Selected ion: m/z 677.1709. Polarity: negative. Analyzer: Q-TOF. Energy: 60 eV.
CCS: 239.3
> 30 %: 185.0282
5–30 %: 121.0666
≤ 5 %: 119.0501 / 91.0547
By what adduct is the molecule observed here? [2M-H]-. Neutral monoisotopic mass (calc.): 339.0889. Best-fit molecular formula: C14H17N3O5S. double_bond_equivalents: 8. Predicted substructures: carboxylic acid, methoxy, sulfonamide, benzene ring, pyrazole. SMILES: S(=O)(=O)(NC(C(=O)O)c1ccnn1C)c1cc(C)ccc1OC.
